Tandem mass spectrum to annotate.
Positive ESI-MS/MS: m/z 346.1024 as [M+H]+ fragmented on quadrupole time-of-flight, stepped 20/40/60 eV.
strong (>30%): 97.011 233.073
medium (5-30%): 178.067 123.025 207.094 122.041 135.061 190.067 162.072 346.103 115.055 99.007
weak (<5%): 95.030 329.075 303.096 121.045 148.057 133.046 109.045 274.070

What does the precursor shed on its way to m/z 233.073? C5H7NS
Which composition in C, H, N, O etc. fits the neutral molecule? C17H16FN3O2S
Which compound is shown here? 3-{2-[2-(4-fluorophenyl)-1,3-oxazol-4-yl]ethyl}-1-[(thiophen-2-yl)methyl]urea
Resolved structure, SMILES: O=C(NCCc1coc(-c2ccc(F)cc2)n1)NCc1cccs1
